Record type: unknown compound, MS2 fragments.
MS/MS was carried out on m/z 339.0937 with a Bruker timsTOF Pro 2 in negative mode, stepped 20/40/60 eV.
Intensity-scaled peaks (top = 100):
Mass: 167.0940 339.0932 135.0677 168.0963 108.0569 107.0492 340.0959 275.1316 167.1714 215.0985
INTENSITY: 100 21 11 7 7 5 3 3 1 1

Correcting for [M-H]-, the parent compound comes out at 339.0937 + 1.0073 = 340.1010 Da.
Candidate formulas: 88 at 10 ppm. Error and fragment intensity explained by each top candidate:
C15H21N2O3PS -0.2 ppm, 97%
C16H21ClN2O2S -0.7 ppm, 97%
C14H17FN4O3S +1.3 ppm, 97%
C11H18F2N4O4S -2.1 ppm, 97%
C17H16N4O2S +4.6 ppm, 97%
C14H17FN4O3S and C17H16N4O2S tie on the fragments. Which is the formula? C14H17FN4O3S (+1.3 ppm, RDBE 8).
Consistent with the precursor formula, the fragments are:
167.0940 C7H11N4O-, loss of C7H5FO2S
135.0677 C6H7N4-, loss of C8H9FO3S
108.0569 C5H6N3-, loss of C9H10FNO3S
For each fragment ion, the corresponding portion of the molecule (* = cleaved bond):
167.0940 *N1CC(OC)C(c2c[nH]nn2)C1
135.0677 *C1CN(*)CC1c1c[nH]nn1
Structure: COC1CN(S(=O)(=O)Cc2ccc(F)cc2)CC1c1c[nH]nn1 (C14H17FN4O3S).
